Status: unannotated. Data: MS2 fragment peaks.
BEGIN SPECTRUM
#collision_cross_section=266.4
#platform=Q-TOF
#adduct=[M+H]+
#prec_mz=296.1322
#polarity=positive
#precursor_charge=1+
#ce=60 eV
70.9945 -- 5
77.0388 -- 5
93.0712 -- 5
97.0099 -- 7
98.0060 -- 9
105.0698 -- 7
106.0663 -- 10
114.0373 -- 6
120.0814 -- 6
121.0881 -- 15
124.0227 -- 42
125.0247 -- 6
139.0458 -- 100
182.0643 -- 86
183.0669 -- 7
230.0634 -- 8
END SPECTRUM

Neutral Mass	295.1242
Precursor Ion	C15H22NO3S+
Fragments	230.0634 C13H12NOS+; 182.0643 C9H12NOS+; 114.0373 C5H8NS+; 97.0099 C5H5S+
Formula	C15H21NO3S
Rdbe	6
Smiles	COC(=O)c1cc(C(C)(C)C)sc1NC(=O)C1CCC1
